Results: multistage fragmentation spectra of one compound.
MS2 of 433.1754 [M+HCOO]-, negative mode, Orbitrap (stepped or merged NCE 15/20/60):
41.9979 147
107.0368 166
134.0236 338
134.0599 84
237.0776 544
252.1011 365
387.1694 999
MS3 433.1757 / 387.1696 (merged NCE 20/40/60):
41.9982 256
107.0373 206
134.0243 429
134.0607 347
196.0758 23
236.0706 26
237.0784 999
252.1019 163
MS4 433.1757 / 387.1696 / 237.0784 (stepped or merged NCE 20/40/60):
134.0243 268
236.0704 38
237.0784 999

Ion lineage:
C25H25N2O5-, minus CH2O2 gives C24H23N2O3-, minus C9H12NO gives C15H11NO2-
Formula: C24H24N2O3
Smiles: c1cccc(CC(NC(=O)c2ccc(C)cc2)C(=O)Nc2ccc(OC)cc2)c1
